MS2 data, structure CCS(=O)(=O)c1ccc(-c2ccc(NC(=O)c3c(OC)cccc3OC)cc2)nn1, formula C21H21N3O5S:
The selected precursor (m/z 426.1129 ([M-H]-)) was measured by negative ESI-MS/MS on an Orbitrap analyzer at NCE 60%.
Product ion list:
'41.9981','8' "CNO-"
'63.9619','44' "O2S-"
'93.0010','36' "C2H5O2S-"
'93.0339','11' "C6H5O-"
'121.0290','13' "C7H5O2-"
'184.0395','100'
